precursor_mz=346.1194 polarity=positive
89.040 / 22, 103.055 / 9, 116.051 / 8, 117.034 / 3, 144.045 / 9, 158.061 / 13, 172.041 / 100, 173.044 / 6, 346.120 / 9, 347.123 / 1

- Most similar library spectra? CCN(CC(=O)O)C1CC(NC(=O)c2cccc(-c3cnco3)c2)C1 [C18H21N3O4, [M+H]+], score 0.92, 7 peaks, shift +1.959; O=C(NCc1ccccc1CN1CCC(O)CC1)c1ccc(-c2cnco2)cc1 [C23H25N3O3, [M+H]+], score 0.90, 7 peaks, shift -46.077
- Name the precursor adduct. [M+H]+
- Neutral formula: C20H15N3O3
- Formula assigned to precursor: C20H16N3O3+
- Assign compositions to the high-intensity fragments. 172.041 C10H6NO2+; 158.061 C10H8NO+; 144.045 C9H6NO+; 116.051 C8H6N+; 89.040 C7H5+
- Can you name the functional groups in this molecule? amide, benzene ring
- Write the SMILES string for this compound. O=C(NCc1ncc(-c2ccccc2)o1)c1ccc(-c2cnco2)cc1
- Which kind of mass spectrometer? Bruker timsTOF Pro 2
- Collision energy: stepped 20/40/60 eV
- CCS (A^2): 190.5
